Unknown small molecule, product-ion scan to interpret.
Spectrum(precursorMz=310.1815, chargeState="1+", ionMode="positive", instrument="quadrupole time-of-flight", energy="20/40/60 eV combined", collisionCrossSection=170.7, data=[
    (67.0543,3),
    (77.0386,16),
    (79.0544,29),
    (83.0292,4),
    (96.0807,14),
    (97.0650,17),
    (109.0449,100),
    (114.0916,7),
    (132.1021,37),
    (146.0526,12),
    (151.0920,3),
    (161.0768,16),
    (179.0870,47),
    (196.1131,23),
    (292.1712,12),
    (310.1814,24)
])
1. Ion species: [M+H]+
2. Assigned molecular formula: C17H24FNO3
3. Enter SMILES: CC(CC(=O)NC1CC(CO)(CO)C1)Cc1cccc(F)c1
